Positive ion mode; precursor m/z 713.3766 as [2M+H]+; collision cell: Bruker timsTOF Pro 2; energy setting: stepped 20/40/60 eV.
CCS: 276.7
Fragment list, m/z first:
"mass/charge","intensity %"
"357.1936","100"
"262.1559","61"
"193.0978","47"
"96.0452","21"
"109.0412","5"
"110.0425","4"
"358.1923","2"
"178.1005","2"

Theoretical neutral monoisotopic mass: 356.1848
Which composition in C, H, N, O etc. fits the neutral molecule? C19H24N4O3
What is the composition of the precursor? C38H49N8O6+
What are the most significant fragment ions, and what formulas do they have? 357.1936 C19H25N4O3+, 262.1559 C14H20N3O2+, 193.0978 C10H13N2O2+, 109.0412 C5H5N2O+, 96.0452 C5H6NO+
What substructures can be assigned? amide, pyridine, pyrrolidine, pyrazole
Which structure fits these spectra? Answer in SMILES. c1cnccc1OC1CCN(C(=O)c2cnn(C3CCOCC3)c2C)C1
